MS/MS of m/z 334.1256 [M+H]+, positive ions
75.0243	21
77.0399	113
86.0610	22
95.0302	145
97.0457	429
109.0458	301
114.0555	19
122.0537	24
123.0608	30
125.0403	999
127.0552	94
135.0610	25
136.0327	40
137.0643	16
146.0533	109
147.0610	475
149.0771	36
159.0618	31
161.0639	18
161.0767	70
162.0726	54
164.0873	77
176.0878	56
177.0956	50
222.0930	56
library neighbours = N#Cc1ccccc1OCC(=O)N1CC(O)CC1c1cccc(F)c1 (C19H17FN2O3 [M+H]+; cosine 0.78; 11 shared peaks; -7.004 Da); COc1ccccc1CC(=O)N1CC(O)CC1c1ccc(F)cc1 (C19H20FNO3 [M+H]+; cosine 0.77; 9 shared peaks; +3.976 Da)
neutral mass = 333.1176
formula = C18H17F2NO3
fragments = 164.0873 C10H11FN+; 147.0610 C10H8F+; 127.0552 C7H8FO+
smiles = O=C(COc1ccccc1F)N1CC(O)CC1c1ccc(F)cc1
name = 2-(2-fluorophenoxy)-1-[2-(4-fluorophenyl)-4-hydroxypyrrolidin-1-yl]ethan-1-one
instrument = Bruker timsTOF Pro 2
collision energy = 40 eV
ccs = 173.5
